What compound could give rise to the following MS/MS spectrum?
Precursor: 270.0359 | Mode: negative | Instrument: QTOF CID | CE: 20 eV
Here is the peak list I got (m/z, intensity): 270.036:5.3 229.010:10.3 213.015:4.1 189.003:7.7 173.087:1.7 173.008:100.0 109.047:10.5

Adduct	[M-H]-
Formula	C10H10FN3O3S
Groups	aniline nitrogen; sulfonamide; benzene ring; aryl fluoride
Smiles	Cc1nonc1NS(=O)(=O)c1cccc(F)c1C
